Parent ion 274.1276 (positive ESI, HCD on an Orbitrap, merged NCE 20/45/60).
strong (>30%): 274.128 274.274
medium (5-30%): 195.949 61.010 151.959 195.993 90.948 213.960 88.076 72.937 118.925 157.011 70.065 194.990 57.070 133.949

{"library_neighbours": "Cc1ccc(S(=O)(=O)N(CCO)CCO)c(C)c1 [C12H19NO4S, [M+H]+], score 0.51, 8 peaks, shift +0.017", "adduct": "[M+Na]+", "neutral_mass": "251.1382", "formula": "C11H17N5O2", "diagnostic_ions": "57.070 = butyl cation", "rdbe": "6", "smiles": "CNC(=O)Cn1cnc(NC(=O)CCC2CC2)n1"}
